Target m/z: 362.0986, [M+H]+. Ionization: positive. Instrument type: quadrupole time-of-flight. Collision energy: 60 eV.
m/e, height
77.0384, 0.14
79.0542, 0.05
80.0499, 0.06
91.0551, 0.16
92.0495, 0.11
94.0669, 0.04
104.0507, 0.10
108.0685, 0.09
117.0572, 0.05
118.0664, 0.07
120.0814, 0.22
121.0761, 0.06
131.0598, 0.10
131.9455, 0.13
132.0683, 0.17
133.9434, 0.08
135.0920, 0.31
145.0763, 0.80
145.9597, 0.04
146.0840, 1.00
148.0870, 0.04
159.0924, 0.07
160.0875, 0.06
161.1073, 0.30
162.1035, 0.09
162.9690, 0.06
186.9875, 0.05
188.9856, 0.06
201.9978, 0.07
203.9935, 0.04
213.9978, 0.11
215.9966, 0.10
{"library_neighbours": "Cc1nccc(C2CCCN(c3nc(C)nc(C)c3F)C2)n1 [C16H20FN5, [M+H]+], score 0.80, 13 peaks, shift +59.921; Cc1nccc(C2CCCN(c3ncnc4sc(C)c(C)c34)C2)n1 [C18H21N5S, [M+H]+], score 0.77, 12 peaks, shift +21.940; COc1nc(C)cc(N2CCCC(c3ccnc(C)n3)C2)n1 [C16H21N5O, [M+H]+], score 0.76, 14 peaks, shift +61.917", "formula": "C16H20BrN5", "fragments": "146.0840 C9H10N2+, 145.0763 C9H9N2+, 135.0920 C8H11N2+", "rdbe": "9", "smiles": "Cc1nccc(C2CCCN(c3nc(C)nc(C)c3Br)C2)n1"}
